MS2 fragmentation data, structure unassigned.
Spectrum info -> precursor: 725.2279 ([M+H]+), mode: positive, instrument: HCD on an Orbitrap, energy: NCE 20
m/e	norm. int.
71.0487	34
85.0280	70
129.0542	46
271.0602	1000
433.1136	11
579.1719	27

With [M+H]+ as the ion type, we get M = 725.2279 - 1.0073 = 724.2206.
Filtering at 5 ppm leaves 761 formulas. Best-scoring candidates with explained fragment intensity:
C36H30F2N8O7 +0.1 ppm, 100%
C44H34F2N2O4S -0.2 ppm, 100%
C33H40O18 -1.2 ppm, 100%
Parsimony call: C33H40O18 (-1.2 ppm, RDBE 14) beats C36H30F2N8O7, which covers the fragments equally but needs more heteroatom kinds.
Given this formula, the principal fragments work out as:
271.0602 C15H11O5+, loss of C18H30O13
129.0542 C6H9O3+, loss of C27H32O15
85.0280 C4H5O2+, loss of C29H36O16
71.0487 C4H7O+, loss of C29H34O17
Biosynthetic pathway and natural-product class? Shikimates and Phenylpropanoids > Flavonoids > Flavones
Source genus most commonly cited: Ligustrum
Pretty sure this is Ligustroflavone, C33H40O18, SMILES CC1OC(OCC2OC(Oc3cc(O)c4c(=O)cc(-c5ccc(O)cc5)oc4c3)C(OC3OC(C)C(O)C(O)C3O)C(O)C2O)C(O)C(O)C1O.
